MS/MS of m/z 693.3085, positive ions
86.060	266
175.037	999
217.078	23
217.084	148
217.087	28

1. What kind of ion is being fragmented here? [2M+H]+
2. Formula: C16H21F3N2O3
3. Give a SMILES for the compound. CC(C)Oc1ccc(CNC(=O)C2COCCN2)c(C(F)(F)F)c1
4. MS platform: Bruker timsTOF Pro 2
5. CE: 60 eV
6. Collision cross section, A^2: 252.6
